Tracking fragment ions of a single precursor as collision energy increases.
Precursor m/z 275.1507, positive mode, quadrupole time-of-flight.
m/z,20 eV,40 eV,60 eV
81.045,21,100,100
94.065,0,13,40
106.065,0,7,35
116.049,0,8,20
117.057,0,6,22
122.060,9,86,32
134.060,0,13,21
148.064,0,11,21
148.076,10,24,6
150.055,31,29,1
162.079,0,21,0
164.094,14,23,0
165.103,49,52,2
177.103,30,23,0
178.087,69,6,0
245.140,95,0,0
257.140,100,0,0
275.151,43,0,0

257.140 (C14H17N4O+) rules the low-energy spectrum, and 81.045 (C4H5N2+) rules the high-energy one.
Q: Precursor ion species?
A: [M+H]+
Q: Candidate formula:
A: C14H18N4O2
Q: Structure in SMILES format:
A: COc1ccc(C2OCCC2NCc2cc[nH]n2)cn1
